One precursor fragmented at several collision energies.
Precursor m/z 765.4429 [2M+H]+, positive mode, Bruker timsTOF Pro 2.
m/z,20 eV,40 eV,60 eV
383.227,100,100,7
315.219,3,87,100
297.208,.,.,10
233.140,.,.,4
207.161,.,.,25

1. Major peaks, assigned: 297.208 C18H25N4+; 207.161 C11H19N4+
2. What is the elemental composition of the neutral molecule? C19H28F2N4O2
3. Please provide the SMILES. O=C(C1CCC(OC(F)F)CC1)N1CCC(c2nnc3n2CCCC3)CC1
